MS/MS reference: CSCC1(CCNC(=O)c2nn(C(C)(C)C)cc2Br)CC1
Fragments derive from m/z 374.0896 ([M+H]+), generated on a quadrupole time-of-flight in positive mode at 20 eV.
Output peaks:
98.097, 8 (C6H12N+); 129.074, 80 (C7H13S+); 172.935, 19 (C4H2BrN2O+); 189.962, 18 (C4H5BrN3O+); 201.962, 69 (C5H5BrN3O+); 228.998, 75 (C8H10BrN2O+); 246.025, 19 (C8H13BrN3O+); 258.025, 26 (C9H13BrN3O+); 270.025, 66 (C10H13BrN3O+); 318.030, 10 (C11H17BrN3OS+); 326.087, 100 (C14H21BrN3O+); 374.090, 25 (C15H25BrN3OS+)
Collision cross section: 178.9
